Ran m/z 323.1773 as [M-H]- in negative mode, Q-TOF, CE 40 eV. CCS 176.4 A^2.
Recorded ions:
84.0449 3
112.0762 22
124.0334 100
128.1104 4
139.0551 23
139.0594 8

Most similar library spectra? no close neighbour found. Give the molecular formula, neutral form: C17H25FN2O3. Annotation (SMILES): COc1cc(CCNC(=O)N2CCCC2C(C)(C)O)ccc1F.
